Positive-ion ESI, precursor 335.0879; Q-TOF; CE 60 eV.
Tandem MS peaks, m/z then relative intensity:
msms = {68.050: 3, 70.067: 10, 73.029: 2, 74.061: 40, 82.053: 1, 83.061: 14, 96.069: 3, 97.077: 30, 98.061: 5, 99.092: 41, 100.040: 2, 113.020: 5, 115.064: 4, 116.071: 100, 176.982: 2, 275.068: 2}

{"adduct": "[M+H]+", "precursor_ion": "C13H17F2N2O4S+", "fragments": "116.071 C5H10NO2+; 113.020 C6H3F2+; 99.092 C5H11N2+; 98.061 C5H8NO+; 97.077 C5H9N2+; 83.061 C4H7N2+; 74.061 C3H8NO+; 70.067 C4H8N+", "formula": "C13H16F2N2O4S", "rdbe": "6", "groups": "carboxylic acid; tertiary amine; sulfonamide; benzene ring; piperazine; aryl fluoride", "smiles": "c1cc(F)c(S(=O)(=O)N2CCN(CCC(=O)O)CC2)cc1F", "name": "3-[4-(2,5-difluorobenzenesulfonyl)piperazin-1-yl]propanoic acid"}
